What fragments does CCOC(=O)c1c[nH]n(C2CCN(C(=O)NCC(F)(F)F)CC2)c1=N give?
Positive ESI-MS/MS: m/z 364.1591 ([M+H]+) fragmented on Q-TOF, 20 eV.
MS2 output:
short:
84.0815 [C5H10N+] / 156.0774
medium:
168.0773 [C7H10N3O2+] / 209.0903 [C8H12F3N2O+]
tall:
219.0882 / 265.1306 [C12H17N4O3+] / 318.1182 [C12H15F3N5O2+] / 364.1597 [C14H21F3N5O3+]
CCS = 176.5
